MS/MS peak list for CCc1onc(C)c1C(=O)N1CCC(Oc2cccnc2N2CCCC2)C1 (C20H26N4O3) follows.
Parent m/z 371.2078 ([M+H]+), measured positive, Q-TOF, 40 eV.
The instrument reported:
mz: 165.1026, int: 100 C9H13N2O+ | mz: 138.0552, int: 28 C7H8NO2+ | mz: 123.0555, int: 18 C6H7N2O+ | mz: 163.0867, int: 13 C9H11N2O+ | mz: 207.1134, int: 10 C11H15N2O2+ | mz: 82.0288, int: 9 C4H4NO+ | mz: 371.2084, int: 4 C20H27N4O3+ | mz: 96.0444, int: 2 C5H6NO+ | mz: 111.0558, int: 2 C5H7N2O+
CCS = 187.5
